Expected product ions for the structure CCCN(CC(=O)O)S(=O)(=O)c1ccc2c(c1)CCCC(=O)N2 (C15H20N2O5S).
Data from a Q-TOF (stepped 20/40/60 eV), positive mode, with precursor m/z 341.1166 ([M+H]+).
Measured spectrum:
# S (>30%)
160.076 [C10H10NO+] 161.084 [C10H11NO+] 224.038 [C10H10NO3S+] 341.117 [C15H21N2O5S+]
# M (5-30%)
115.055 [C9H7+] 118.066 [C8H8N+] 132.081 [C9H10N+] 143.074 [C10H9N+]
